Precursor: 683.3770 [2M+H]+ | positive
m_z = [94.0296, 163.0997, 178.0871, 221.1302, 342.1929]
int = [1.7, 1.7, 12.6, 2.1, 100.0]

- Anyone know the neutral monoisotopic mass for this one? 341.1852
- Neutral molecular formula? C18H23N5O2
- Annotate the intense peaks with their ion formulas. 342.1929 C18H24N5O2+; 178.0871 C10H12NO2+
- Record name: 6-(2-methylpropyl)-4-[4-(pyrimidin-2-yl)piperazine-1-carbonyl]pyridin-2-ol
- Can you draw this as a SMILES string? CC(C)Cc1cc(C(=O)N2CCN(c3ncccn3)CC2)cc(O)n1
- Instrument: Bruker timsTOF Pro 2
- CE: stepped 20/40/60 eV
- Collision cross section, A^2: 276.1
